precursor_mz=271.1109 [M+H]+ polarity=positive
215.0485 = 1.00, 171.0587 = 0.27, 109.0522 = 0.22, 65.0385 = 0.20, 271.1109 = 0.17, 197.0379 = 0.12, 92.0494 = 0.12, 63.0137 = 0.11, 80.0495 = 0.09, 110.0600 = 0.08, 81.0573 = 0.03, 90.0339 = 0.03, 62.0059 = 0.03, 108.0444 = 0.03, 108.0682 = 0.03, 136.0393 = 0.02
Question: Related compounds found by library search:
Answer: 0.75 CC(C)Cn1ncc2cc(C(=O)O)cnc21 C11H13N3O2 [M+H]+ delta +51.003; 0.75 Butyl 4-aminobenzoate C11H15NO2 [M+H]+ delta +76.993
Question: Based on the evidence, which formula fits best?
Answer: C12H18N2O3S
Question: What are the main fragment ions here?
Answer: 215.0485 C8H11N2O3S+; 171.0587 C7H11N2OS+; 109.0522 C6H7NO+
Question: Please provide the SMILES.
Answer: CC(C)(C)OC(=O)Nc1cccc(S(C)(=N)=O)c1
Question: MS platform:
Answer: Orbitrap ID-X, MSn scans merged into one pseudo-MS2
Question: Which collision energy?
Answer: stepped or merged NCE 15/20/40/60
